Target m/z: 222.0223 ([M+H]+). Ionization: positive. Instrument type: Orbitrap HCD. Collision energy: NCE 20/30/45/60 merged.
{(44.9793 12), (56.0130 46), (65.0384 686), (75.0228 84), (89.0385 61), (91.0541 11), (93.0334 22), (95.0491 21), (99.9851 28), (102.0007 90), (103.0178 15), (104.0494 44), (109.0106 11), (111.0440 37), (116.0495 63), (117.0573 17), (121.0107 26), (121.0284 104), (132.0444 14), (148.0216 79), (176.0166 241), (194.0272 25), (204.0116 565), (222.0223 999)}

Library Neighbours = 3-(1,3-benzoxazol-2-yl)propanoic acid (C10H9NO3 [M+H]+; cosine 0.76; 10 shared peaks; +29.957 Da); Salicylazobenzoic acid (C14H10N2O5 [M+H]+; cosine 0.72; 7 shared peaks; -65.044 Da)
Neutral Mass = 221.0147
Candidate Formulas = C10H7NO3S (+1.6 ppm), C5H10F3NOS2 (-2.6 ppm), C8H9F2NS2 (+2.6 ppm), C7H8FNO4S (-3.5 ppm); 7 CHNOPSFCl formulas within 5 ppm
Formula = C10H7NO3S
Fragments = 204.0116 C10H6NO2S+, 176.0166 C9H6NOS+, 121.0284 C7H5O2+, 102.0007 C3H4NOS+, 65.0384 C5H5+
Smiles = OC(=O)c1cccc(Oc2nccs2)c1
